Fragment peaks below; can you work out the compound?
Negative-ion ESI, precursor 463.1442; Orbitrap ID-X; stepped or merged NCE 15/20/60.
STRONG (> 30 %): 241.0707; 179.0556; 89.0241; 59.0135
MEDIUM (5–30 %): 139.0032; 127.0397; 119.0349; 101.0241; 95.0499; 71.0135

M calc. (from [M-H]-): 463.1442 + 1.0073 = 464.1515 Da
Candidate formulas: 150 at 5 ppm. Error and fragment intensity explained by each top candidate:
C20H29FO9S -0.3 ppm, 100%
C16H20N10O7 -0.4 ppm, 100%
C16H28N6O6S2 +0.7 ppm, 100%
C19H28O13 -3.3 ppm, 100%
Equal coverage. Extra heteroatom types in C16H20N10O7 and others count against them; C19H28O13 stands (-3.3 ppm, RDBE 6).
Here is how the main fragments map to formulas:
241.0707 C11H13O6-, loss of C8H14O7
179.0556 C6H11O6-, loss of C13H16O7
119.0349 C4H7O4-, loss of C15H20O9
89.0241 C3H5O3-, loss of C16H22O10
59.0135 C2H3O2-, loss of C17H24O11; acetate or sugar cross-ring ion
The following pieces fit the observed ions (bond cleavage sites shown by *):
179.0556 *OC1OC(CO)C(O)C(O)C1O
119.0349 *OC(CO)C(O)C(*)O
Biosynthetic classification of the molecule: Terpenoids / Monoterpenoids
Primary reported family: Rubiaceae
Everything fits Diderroside, C19H28O13, SMILES COC(=O)C1=COC(OC2OC(CO)C(O)C(O)C2O)C(C(C)OC(C)=O)C1CC(=O)O.
